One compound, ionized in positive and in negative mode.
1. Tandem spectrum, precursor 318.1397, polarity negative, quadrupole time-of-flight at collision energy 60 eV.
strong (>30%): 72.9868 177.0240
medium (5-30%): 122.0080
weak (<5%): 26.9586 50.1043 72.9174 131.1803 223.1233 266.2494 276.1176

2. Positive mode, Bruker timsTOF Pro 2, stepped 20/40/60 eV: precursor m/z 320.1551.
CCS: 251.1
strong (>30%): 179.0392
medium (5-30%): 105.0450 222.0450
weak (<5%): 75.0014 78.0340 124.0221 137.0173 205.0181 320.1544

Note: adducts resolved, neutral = 319.1470 from 318.1397 as [M-H]-, 319.1478 from 320.1551 as [M+H]+.
Question: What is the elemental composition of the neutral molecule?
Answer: C15H21N5OS
Question: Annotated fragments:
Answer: from the [M+H]+ precursor, 222.0450 C8H8N5OS+; 179.0392 C7H7N4S+; 78.0340 C5H4N+
Question: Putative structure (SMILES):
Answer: CCC(CC)(CC)NC(=O)Nc1nnc(-c2ccccn2)s1
